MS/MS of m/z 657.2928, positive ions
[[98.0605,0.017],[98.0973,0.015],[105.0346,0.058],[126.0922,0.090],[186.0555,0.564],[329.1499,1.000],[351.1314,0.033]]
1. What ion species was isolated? [2M+H]+
2. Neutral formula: C18H20N2O4
3. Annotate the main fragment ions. 329.1499 C18H21N2O4+, 186.0555 C11H8NO2+, 126.0922 C7H12NO+
4. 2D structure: c1ccccc1-c1onc(C)c1C(=O)OCC1CC(=O)N(CC)C1
5. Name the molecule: (1-ethyl-5-oxopyrrolidin-3-yl)methyl 3-methyl-5-phenyl-1,2-oxazole-4-carboxylate
6. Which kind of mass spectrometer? Bruker timsTOF Pro 2
7. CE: stepped 20/40/60 eV
8. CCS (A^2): 242.0
